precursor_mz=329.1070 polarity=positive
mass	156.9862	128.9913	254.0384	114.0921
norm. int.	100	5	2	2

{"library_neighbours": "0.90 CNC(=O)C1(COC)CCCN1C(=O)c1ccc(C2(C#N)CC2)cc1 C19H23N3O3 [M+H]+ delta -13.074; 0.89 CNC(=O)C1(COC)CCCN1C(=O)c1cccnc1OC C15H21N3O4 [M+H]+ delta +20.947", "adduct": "[M+H]+", "candidate_formulas": "C10H15F3N4O5 (+0.8 ppm), C15H18ClFN2O3 (+2.2 ppm), C14H18FN2O4P (+2.7 ppm), C16H13FN4O3 (+7.8 ppm), C13H17ClF4N2O (+9.7 ppm); 69 CHNOPSFCl formulas within 10 ppm", "formula": "C15H18ClFN2O3", "precursor_ion": "C15H19ClFN2O3+", "fragments": "156.9862 C7H3ClFO+, 128.9913 C6H3ClF+", "groups": "amide; methoxy; benzene ring; pyrrolidine; aryl fluoride; aryl chloride", "smiles": "C(=O)(NC)C1(COC)CCCN1C(=O)c1ccc(F)cc1Cl", "instrument": "Bruker timsTOF Pro 2", "collision_energy": "40 eV", "ccs": "167.6"}
